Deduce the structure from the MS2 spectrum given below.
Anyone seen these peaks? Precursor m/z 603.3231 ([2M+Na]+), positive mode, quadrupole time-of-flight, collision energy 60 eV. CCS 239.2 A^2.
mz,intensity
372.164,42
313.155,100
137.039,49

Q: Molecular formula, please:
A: C13H26N2O3S
Q: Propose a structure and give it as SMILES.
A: CN(C1CCCCC1)S(=O)(=O)N1CCCC(O)CC1
